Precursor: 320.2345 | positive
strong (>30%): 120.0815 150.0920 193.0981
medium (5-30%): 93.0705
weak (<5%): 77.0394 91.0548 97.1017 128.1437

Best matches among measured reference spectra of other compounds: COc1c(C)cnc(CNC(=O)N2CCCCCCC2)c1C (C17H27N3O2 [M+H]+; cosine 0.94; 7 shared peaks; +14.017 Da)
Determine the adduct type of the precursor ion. [M+H]+
Which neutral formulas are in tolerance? C11H29N9S (+1.8 ppm), C17H34ClNO2 (-1.8 ppm), C18H29N3O2 (+3.9 ppm), C13H30ClN7 (+6.6 ppm); 10 CHNOPSFCl formulas within 10 ppm
Empirical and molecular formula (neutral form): C18H29N3O2
Composition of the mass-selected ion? C18H30N3O2+
Assign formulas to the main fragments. 193.0981 C10H13N2O2+, 150.0920 C9H12NO+, 120.0815 C8H10N+, 97.1017 C7H13+, 93.0705 C7H9+
Total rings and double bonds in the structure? 6
Annotated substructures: methoxy; urea; pyridine
Structure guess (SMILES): COc1c(C)cnc(CNC(=O)N(C)C2CCCCCC2)c1C
Instrument: Bruker timsTOF Pro 2
Energy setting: 40 eV
CCS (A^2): 184.6
